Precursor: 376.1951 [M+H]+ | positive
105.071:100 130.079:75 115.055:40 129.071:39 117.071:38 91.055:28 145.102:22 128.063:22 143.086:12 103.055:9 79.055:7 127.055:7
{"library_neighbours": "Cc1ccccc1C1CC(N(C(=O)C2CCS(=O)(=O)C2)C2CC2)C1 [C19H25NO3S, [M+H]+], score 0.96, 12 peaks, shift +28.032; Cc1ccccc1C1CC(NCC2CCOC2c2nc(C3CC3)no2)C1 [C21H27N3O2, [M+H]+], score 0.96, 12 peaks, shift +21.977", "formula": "C21H29NO3S", "fragments": "145.102 C11H13+, 130.079 C10H10+, 129.071 C10H9+, 128.063 C10H8+, 117.071 C9H9+, 115.055 C9H7+, 105.071 C8H9+, 91.055 C7H7+", "smiles": "Cc1ccccc1C1CC(N(C(=O)CS(=O)(=O)C2CCCC2)C2CC2)C1", "instrument": "Bruker timsTOF Pro 2", "collision_energy": "60 eV", "ccs": "196.4"}
